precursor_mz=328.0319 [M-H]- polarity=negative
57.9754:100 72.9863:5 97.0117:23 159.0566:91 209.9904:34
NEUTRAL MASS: 329.0390
CANDIDATE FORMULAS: C16H12ClN3OS (+0.7 ppm), C13H7N5O6 (-1.4 ppm), C6H16Cl2F2N5O2P (+1.5 ppm), C14H8FN5O2S (+2.7 ppm), C11H7ClF3N7 (-3.6 ppm); 44 CHNOPSFCl formulas within 5 ppm
FORMULA: C16H12ClN3OS
FRAGMENTS: 209.9904 C8H5ClN3S-
RDBE: 12
GROUPS: amide; benzene ring; aryl chloride
SMILES: O=C(Cc1ccccc1)Nc1nnc(-c2ccccc2Cl)s1
INSTRUMENT: Orbitrap ID-X
COLLISION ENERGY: NCE 45
